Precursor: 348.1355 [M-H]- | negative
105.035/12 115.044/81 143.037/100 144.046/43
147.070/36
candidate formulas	C20H19N3O3 (+0.4 ppm), C12H20F5N3O3 (+0.8 ppm), C10H17F6N7 (-6.3 ppm); 64 CHNOPSFCl formulas within 10 ppm
formula	C20H19N3O3
fragments	147.070 C9H9NO-, 144.046 C9H6NO-, 143.037 C9H5NO-, 115.044 C8H5N-, 105.035 C7H5O-
rdbe	13
smiles	CC(=O)Nc1ccc(CCNC(=O)c2ccc(-c3cnco3)cc2)cc1
instrument	Bruker timsTOF Pro 2
collision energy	60 eV
ccs	184.7
